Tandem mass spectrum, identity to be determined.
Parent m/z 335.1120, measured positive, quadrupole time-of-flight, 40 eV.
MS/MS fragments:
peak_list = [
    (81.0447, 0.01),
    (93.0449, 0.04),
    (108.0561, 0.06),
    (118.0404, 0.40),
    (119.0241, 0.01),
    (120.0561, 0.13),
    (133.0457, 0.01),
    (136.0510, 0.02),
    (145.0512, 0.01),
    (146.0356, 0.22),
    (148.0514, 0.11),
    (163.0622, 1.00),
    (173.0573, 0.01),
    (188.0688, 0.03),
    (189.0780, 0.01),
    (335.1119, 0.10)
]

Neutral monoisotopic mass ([M+H]+): 335.1120 - 1.0073 = 334.1047 Da
Accurate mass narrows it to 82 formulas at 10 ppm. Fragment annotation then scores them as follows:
C11H11FN10O2 -1.0 ppm, 100%
C13H14F4N4O2 -1.7 ppm, 100%
C16H13F3N4O +1.7 ppm, 100%
Although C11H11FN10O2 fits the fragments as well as C16H13F3N4O does, the formula is C16H13F3N4O (+1.7 ppm, RDBE 11).
Candidate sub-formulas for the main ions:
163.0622 C7H7N4O+, loss of C9H7F3
148.0514 C7H6N3O+, loss of C9H8F3N
146.0356 C7H4N3O+, loss of C9H10F3N
120.0561 C6H6N3+, loss of C10H8F3NO
118.0404 C6H4N3+, loss of C10H10F3NO
Cleavage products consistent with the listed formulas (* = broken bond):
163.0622 *NC(=O)c1ccc2nncn2c1
148.0514 *C(=O)c1ccc2nncn2c1
146.0356 *C(=O)c1ccc2nncn2c1
120.0561 *c1ccc2nncn2c1
Verdict: CC(NC(=O)c1ccc2nncn2c1)c1cccc(C(F)(F)F)c1 (formula C16H13F3N4O).
